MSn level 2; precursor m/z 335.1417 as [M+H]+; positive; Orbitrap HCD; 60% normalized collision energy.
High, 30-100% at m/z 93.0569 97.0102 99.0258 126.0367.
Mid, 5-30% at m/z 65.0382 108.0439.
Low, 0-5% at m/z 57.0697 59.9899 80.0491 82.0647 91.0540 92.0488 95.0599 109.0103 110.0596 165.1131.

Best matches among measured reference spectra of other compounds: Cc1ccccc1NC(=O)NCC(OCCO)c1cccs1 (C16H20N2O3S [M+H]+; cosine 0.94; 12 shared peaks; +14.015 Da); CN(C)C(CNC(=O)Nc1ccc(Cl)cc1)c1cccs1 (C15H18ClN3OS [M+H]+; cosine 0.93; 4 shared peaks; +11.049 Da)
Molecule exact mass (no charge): 334.1351
Q: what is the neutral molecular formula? C17H22N2O3S
Output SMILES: CCCCOc1ccc(NC(=O)NCC(O)c2cccs2)cc1
